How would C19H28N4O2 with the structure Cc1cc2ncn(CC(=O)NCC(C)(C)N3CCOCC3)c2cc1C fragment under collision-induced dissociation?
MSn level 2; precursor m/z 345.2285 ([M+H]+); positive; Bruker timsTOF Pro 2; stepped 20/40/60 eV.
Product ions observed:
strong (>30%): 258.1606 [C15H20N3O+] 345.2291 [C19H29N4O2+] 147.0921 [C9H11N2+] 159.0921 [C10H11N2+]
medium (5-30%): 187.0871 [C11H11N2O+] 142.1231 [C8H16NO+] 159.1495 [C8H19N2O+] 132.0762
Collision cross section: 192.2
